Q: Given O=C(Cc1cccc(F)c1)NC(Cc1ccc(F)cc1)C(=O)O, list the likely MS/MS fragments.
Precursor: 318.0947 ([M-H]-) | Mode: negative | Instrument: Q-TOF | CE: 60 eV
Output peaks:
72.0089/3  89.0392/8  95.0302/38  101.0392/4  109.0459/16  121.0464/100  134.0415/3  135.0245/4  136.0565/7  165.0360/19
182.0638/2
CCS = 171.4
